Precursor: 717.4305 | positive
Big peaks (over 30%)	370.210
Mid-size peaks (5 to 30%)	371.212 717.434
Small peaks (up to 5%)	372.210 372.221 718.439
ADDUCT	[2M+Na]+
NEUTRAL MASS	347.2209
FORMULA	C19H29N3O3
FRAGMENTS	370.210 C19H29N3NaO3+
INSTRUMENT	Bruker timsTOF Pro 2
COLLISION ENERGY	20 eV
CCS	282.5
